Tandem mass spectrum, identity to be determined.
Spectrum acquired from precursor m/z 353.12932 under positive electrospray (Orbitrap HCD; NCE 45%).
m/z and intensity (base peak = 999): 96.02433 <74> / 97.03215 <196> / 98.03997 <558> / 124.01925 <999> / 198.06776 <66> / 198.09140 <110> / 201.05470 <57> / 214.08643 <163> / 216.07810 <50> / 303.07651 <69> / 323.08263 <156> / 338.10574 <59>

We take [M+H]+, so the intact neutral weighs 353.12932 - 1.0073 = 352.1220 Da.
Mass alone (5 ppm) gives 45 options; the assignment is C20H17FN2O3, error -0.8 ppm, RDBE 13.
Interpretation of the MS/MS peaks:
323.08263 C18H12FN2O3+, loss of C2H6
303.07651 C18H11N2O3+, loss of C2H7F
214.08643 C13H12NO2+, loss of C7H6FNO
198.09140 C13H12NO+, loss of C7H6FNO2
198.06776 C13H10O2+, loss of C7H8FN2O
124.01925 C6H3FNO+, loss of C14H15NO2
98.03997 C5H5FN+, loss of C15H13NO3
97.03215 C5H4FN+, loss of C15H14NO3
96.02433 C5H3FN+, loss of C15H15NO3
Likely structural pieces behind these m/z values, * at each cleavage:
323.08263 *Oc1ccc(O*)c(-c2ccc(NC(=O)c3ccncc3F)cc2)c1
124.01925 *C(=O)c1ccncc1F
98.03997 *c1ccncc1F
97.03215 *c1ccncc1F
Our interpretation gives Synta66 (C20H17FN2O3): c1(-c2ccc(NC(=O)c3ccncc3F)cc2)cc(OC)ccc1OC
